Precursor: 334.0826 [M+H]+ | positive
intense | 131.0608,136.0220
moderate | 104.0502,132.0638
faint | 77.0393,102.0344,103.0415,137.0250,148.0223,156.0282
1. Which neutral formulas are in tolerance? C16H13F2N3OS (+1.8 ppm), C12H20N3O2PS2 (+5.6 ppm), C12H13F2N3O6 (-5.8 ppm), C16H8FN7O (-6.3 ppm), C10H12FN5O7 (+9.8 ppm); 80 CHNOPSFCl formulas within 10 ppm
2. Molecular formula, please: C16H13F2N3OS
3. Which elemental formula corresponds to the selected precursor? C16H14F2N3OS+
4. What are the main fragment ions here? 136.0220 C7H6NS+; 131.0608 C8H7N2+
5. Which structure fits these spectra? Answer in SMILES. N#Cc1cccc(NCC(=O)Nc2ccccc2SC(F)F)c1
6. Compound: 2-[(3-cyanophenyl)amino]-N-{2-[(difluoromethyl)sulfanyl]phenyl}acetamide
7. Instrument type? Bruker timsTOF Pro 2
8. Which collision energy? 40 eV
9. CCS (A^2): 180.3
